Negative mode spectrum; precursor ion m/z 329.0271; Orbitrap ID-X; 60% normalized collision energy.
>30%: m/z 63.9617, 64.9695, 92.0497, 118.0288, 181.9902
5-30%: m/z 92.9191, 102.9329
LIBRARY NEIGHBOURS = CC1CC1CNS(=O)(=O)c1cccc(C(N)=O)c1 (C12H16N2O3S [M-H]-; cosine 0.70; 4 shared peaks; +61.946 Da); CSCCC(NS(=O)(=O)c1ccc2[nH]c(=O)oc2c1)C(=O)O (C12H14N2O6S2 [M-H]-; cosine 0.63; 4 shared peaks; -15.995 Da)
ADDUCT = [M-H]-
CANDIDATE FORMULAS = C12H14N2O5S2 (-0.1 ppm), C11H16ClFO6S (+1.1 ppm), C18H12F2S2 (-1.4 ppm), C11H10N2O10 (+2.5 ppm), C12H9ClF2N4O3 (+3.8 ppm); 51 CHNOPSFCl formulas within 5 ppm
FORMULA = C12H14N2O5S2
PRECURSOR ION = C12H13N2O5S2-
SMILES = O=C1CCS(=O)(=O)N1c1ccc(S(=O)(=O)NC2CC2)cc1
